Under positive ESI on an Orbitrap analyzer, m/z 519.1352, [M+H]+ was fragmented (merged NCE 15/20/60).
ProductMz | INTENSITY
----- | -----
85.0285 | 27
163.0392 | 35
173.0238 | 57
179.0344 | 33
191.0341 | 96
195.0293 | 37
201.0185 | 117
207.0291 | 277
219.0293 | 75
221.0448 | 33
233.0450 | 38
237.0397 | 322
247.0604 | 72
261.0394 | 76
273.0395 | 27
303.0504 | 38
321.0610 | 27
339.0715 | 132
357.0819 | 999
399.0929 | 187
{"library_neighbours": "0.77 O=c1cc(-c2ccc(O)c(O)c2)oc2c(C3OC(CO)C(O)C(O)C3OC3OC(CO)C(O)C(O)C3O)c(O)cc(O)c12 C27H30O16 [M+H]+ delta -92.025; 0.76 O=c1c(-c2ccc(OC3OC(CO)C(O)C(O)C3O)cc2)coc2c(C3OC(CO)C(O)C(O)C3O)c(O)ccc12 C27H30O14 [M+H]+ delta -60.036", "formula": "C21H26O15", "class": "Coumarins and derivatives / Coumarin glycosides", "smiles": "O=c1ccc2c(O)c(C3OC(CO)C(O)C(O)C3O)c(O)c(OC3OC(CO)C(O)C(O)C3O)c2o1"}
